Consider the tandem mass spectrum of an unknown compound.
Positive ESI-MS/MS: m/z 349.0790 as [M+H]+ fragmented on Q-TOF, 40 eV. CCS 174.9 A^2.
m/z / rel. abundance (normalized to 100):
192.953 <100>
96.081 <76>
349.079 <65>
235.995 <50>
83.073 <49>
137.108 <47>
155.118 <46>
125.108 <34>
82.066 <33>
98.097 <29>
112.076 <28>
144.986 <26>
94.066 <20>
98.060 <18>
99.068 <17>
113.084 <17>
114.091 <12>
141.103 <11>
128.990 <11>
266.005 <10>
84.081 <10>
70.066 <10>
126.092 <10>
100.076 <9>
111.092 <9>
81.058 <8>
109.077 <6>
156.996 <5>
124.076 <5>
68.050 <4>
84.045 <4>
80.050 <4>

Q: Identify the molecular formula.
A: C14H18ClFN2O3S
Q: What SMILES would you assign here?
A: CN1CCC2OCCN(S(=O)(=O)c3c(F)cccc3Cl)C2C1
